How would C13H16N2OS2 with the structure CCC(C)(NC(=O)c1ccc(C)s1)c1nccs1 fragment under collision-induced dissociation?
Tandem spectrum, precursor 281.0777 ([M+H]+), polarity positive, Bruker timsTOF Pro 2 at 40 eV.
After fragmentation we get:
- (140.054, 100.0) C7H10NS+
- (125.030, 10.2) C6H7NS+
- (125.006, 39.9) C6H5OS+
- (112.022, 7.3) C5H6NS+
- (99.014, 9.6) C4H5NS+
- (98.007, 30.7) C4H4NS+
- (97.011, 2.2) C5H5S+
- (86.006, 2.6) C3H4NS+
Collision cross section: 161.4
